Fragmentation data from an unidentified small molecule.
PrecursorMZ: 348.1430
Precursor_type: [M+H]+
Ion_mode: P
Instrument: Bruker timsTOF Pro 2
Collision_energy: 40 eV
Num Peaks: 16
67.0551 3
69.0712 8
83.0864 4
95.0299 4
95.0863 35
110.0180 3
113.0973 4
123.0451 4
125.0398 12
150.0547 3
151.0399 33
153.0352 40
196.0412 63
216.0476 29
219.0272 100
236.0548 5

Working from [M+H]+: M = 348.1430 - 1.0073 = 347.1357 Da.
Within 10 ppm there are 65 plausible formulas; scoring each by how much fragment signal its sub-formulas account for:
C19H22FNO2S +0.6 ppm, 100%
C11H18FN7O5 +1.1 ppm, 99%
C16H20F3NO4 +3.7 ppm, 100%
Candidate C16H20F3NO4 preferred (+3.7 ppm, RDBE 6); candidates such as C19H22FNO2S achieve the same coverage only with more heteroatom kinds.
Assign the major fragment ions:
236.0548 C9H9F3NO3+, loss of C7H12O
219.0272 C9H6F3O3+, loss of C7H15NO
113.0973 C7H13O+, loss of C9H8F3NO3
95.0863 C7H11+, loss of C9H10F3NO4
83.0864 C6H11+, loss of C10H10F3NO4
69.0712 C5H9+, loss of C11H12F3NO4
67.0551 C5H7+, loss of C11H14F3NO4
Portions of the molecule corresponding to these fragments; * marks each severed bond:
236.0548 *NC(=O)c1cc(OC)ccc1OC(F)(F)F
219.0272 *C(=O)c1cc(OC)ccc1OC(F)(F)F
113.0973 *C1CCOC(C)(C)C1
What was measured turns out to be COc1ccc(OC(F)(F)F)c(C(=O)NC2CCOC(C)(C)C2)c1, i.e. C16H20F3NO4.
Positional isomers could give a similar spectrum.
